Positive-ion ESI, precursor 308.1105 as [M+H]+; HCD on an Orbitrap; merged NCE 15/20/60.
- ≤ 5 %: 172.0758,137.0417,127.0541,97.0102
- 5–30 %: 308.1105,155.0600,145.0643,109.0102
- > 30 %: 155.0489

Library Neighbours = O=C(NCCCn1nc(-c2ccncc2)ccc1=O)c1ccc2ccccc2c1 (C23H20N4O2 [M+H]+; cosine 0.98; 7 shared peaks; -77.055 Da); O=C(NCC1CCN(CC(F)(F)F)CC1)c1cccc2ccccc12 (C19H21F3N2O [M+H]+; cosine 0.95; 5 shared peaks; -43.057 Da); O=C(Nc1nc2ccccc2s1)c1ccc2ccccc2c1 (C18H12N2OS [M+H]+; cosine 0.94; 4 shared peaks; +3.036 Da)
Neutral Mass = 307.1031
Formula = C19H17NOS
Precursor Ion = C19H18NOS+
Smiles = O=C(NCC1(c2cccs2)CC1)c1cccc2ccccc12
